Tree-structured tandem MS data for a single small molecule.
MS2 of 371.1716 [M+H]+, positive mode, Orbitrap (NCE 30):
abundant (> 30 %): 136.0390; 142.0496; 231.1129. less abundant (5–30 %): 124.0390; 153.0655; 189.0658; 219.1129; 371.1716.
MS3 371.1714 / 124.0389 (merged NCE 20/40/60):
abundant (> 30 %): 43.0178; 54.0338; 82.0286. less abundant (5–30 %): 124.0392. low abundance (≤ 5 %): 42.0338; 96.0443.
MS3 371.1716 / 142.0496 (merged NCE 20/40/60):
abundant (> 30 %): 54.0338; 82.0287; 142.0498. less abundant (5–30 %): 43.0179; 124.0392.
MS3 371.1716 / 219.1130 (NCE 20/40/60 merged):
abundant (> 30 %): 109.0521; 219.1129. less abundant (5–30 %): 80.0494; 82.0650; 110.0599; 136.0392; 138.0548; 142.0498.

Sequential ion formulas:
C19H23N4O4+, minus C13H17N3O2 gives C6H6NO2+
C19H23N4O4+, minus C7H8N2O2 gives C12H15N2O2+
Formula: C19H22N4O4
Smiles: Cc1nc(C(=O)N2CC3(CCN(C(=O)c4ccn(C)c(=O)c4)C3)C2)c(C)o1
